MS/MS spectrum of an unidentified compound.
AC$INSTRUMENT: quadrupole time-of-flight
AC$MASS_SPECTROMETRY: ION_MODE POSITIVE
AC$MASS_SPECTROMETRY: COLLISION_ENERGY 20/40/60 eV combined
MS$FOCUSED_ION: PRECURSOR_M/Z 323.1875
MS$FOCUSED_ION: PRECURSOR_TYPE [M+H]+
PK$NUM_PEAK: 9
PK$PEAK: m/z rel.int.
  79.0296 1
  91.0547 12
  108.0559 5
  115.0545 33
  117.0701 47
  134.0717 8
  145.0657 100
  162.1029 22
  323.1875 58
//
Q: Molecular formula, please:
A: C19H22N4O
Q: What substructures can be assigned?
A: amide; aniline nitrogen; benzene ring; piperidine; pyrimidine
Q: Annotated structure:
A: O=C(NC1CCCN(c2ncccn2)C1)c1cccc2c1CCC2
